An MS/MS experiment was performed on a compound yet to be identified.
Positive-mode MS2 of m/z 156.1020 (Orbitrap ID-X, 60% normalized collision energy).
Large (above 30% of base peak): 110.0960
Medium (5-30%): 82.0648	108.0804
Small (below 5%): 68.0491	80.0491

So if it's [M+H]+, the molecule itself is 156.1020 - 1.0073 = 155.0947 Da.
Formula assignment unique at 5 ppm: C8H13NO2 (err +0.6 ppm, RDBE 3).
What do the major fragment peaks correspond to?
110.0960 C7H12N+, loss of formic acid (or H2O + CO) (CH2O2)
108.0804 C7H10N+, loss of CH4O2
82.0648 C5H8N+, loss of C3H6O2
68.0491 C4H6N+, loss of C4H8O2
Substructures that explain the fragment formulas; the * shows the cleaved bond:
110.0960 *C12CCCN1CCC2
108.0804 *C12CCCN1CCC2
Note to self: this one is C(=O)(O)C12CCCN1CCC2, C8H13NO2.
